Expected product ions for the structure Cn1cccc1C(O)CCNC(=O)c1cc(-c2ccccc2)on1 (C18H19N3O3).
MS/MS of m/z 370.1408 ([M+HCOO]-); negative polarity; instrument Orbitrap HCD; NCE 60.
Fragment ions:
>30%: 44.9976 144.0446 [C9H6NO-]. 5-30%: 65.9978 [C3NO-] 102.0342 [C7H4N-]. <5%: 151.0067.
